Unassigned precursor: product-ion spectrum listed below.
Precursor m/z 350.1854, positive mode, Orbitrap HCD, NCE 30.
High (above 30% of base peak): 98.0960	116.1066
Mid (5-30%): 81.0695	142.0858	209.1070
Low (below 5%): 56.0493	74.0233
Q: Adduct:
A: [M+H]+
Q: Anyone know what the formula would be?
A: C21H23N3O2
Q: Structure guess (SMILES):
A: CC1CCC(O)CN1C(=O)Nc1c(-c2ccccc2)[nH]c2ccccc12
